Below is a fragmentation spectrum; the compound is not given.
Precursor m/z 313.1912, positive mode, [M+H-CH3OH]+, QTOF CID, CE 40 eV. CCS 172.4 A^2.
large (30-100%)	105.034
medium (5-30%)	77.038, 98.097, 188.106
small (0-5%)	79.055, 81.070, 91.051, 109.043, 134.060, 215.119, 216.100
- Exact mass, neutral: 344.2100
- Formula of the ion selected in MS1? C19H25N2O2+
- Which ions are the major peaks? 188.106 C12H14NO+, 105.034 C7H5O+, 98.097 C6H12N+, 81.070 C6H9+, 77.038 C6H5+
- m/z 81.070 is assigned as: C6H9+
- Which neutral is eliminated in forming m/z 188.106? C7H11NO
- Substructure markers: 105.034 = benzoyl; 77.038 = phenyl
- Which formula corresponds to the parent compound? C20H28N2O3
- Equivalents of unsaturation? 8
- Which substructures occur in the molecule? amide, methoxy, benzene ring, piperidine
- Name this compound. 1-benzoyl-N-[1-(1-methoxycyclobutyl)ethyl]piperidine-4-carboxamide
- Molecular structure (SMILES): COC1(C(C)NC(=O)C2CCN(C(=O)c3ccccc3)CC2)CCC1
